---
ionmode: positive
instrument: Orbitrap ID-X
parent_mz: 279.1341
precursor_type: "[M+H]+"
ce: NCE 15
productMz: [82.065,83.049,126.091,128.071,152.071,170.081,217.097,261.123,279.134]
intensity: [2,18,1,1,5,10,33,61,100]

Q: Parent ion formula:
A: C14H19N2O4+
Q: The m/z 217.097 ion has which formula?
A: C12H13N2O2+
Q: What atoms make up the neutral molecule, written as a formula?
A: C14H18N2O4
Q: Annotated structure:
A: O=C(O)CC1CCN(C(=O)c2cc(C3CC3)on2)CC1
